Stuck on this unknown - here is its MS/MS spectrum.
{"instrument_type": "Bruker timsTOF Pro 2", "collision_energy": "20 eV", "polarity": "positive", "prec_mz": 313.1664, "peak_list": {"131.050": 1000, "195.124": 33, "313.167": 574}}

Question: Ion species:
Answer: [M+H]+
Question: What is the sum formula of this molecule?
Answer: C17H20N4O2
Question: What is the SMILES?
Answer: n1cn(CC)c(C2CN(Cc3cc4ccccc4o3)CCO2)n1
